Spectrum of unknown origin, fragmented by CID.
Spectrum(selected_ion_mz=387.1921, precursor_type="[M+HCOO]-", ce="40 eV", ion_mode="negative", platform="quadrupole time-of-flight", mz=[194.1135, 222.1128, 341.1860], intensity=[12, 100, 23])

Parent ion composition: C21H27N2O5-. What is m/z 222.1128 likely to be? C12H16NO3-. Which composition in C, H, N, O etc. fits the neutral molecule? C20H26N2O3. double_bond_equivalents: 9. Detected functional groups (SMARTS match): amide; lactam; benzene ring. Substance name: 1-benzyl-N-(2-cyclopropyloxan-4-yl)-5-oxopyrrolidine-3-carboxamide. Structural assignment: O=C(NC1CCOC(C2CC2)C1)C1CC(=O)N(Cc2ccccc2)C1.
